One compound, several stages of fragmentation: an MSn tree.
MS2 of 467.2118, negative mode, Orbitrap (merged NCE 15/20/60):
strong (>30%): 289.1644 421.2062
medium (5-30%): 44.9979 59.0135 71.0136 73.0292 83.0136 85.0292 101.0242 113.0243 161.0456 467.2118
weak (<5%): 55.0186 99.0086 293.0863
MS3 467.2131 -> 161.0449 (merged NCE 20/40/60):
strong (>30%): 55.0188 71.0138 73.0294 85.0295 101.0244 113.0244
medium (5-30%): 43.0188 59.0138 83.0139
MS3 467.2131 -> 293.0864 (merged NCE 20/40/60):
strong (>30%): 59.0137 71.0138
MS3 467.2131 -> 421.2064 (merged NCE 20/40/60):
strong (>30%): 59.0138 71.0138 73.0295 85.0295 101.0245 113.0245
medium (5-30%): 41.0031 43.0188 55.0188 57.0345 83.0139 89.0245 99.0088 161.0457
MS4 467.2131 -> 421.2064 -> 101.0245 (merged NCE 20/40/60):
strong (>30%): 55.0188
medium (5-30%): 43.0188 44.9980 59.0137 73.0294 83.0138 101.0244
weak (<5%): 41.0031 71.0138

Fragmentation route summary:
C20H35O12- -(C14H26O7)-> C6H9O5-
C20H35O12- -(C9H18O3)-> C11H17O9-
C20H35O12- -(CH2O2)-> C19H33O10- -(C15H28O7)-> C4H5O3-
adduct: [M+HCOO]-
formula: C19H34O10
smiles: C(CC)CCC(C=C)OC1OC(COC2OCC(O)C(O)C2O)C(O)C(O)C1O
name: 1-Octen-3-yl primeveroside
reported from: Sedum sarmentosum, Trifolium subterraneum, Trifolium resupinatum, among others
